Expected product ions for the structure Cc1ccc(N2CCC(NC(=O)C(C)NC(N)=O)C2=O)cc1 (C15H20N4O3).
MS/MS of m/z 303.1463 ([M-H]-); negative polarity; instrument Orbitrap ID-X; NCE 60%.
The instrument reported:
41.9980 22
70.0293 5
86.0605 15
87.0558 6
96.0450 3
97.0401 11
106.0657 11
111.0558 5
113.0715 100
141.0666 8
